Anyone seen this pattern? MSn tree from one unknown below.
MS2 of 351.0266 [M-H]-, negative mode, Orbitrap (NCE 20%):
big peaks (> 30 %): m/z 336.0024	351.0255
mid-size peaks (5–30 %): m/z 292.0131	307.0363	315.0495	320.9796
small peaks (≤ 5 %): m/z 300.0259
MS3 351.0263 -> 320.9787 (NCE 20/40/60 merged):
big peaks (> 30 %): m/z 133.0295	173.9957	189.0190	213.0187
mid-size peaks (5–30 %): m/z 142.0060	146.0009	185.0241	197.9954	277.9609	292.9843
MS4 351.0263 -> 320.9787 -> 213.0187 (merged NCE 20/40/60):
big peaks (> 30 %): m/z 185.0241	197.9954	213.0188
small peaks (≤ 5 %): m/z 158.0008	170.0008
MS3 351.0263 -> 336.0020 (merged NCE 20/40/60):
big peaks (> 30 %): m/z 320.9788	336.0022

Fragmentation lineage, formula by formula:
C16H12ClO7- -(C2H6)-> C14H6ClO7- -(C2HClO3)-> C12H5O4-
C16H12ClO7- -(CH3)-> C15H9ClO7-
{"formula": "C16H13ClO7", "name": "(1R)-2-chloro-1,7-dihydroxy-3,9-dimethoxy-1-methylbenzo[c]chromene-4,6-dione", "smiles": "COC1=C(Cl)C(C)(O)c2c(oc(=O)c3c(O)cc(OC)cc23)C1=O", "reported_from": "Rhizopycnis vagum"}
